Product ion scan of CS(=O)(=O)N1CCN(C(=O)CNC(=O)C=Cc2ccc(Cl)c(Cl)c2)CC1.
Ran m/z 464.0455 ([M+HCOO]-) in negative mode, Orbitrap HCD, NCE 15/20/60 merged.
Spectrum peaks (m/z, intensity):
Large (over 30%): 418.039
Medium (5 to 30%): 93.996 163.054 177.030 253.977
Small (up to 5%): 44.998 176.022
